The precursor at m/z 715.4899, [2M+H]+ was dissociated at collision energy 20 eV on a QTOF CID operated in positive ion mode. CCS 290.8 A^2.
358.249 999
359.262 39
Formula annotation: C21H31N3O2. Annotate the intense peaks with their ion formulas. 358.249 C21H32N3O2+.
